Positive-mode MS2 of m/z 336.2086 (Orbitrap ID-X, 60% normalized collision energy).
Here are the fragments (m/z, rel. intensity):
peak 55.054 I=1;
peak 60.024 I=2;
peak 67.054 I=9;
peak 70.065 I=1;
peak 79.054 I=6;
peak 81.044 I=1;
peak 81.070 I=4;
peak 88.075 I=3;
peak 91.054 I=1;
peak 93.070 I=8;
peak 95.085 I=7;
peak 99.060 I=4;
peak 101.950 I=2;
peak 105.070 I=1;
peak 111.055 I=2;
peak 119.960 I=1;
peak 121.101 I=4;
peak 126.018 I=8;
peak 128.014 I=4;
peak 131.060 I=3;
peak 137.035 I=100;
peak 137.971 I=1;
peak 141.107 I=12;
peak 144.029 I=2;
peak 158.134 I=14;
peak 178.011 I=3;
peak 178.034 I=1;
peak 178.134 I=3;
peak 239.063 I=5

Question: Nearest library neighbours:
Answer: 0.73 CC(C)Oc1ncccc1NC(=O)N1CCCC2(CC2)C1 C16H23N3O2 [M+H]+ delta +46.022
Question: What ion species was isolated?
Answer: [M+H]+
Question: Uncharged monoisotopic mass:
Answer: 335.2009
Question: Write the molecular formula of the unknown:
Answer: C18H26FN3O2
Question: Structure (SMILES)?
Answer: CC(C)Oc1cnccc1NC(=O)N1C2CCC1CC(CCF)C2
